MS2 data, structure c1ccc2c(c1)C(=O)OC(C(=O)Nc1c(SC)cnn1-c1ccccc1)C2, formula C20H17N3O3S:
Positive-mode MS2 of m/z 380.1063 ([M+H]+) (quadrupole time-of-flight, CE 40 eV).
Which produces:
# m/z,RelativeIntensity [%]
91.0552,22
103.0549,5
119.0501,100
131.0516,42
132.0686,6
133.0293,18
147.0448,6
158.0724,7
159.0801,26
170.0720,6
185.0595,10
186.0670,9
206.0755,24
232.0547,7
286.0983,5
287.1051,4
